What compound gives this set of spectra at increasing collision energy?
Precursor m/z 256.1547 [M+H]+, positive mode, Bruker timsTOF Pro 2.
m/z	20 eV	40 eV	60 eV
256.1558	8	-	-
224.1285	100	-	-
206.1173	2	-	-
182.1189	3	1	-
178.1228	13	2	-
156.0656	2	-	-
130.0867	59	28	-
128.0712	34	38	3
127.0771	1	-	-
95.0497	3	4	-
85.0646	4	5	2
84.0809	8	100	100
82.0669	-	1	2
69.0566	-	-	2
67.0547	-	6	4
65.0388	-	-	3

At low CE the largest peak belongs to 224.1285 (C12H18NO3+); by high CE, 84.0809 (C5H10N+) is largest.
Peak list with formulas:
224.1285 C12H18NO3+; 178.1228 C11H16NO+; 130.0867 C6H12NO2+; 128.0712 C6H10NO2+; 84.0809 C5H10N+
Based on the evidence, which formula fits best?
C13H21NO4
Tentative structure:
COC1(CC(=O)N2CCCCC2C(=O)O)CCC1
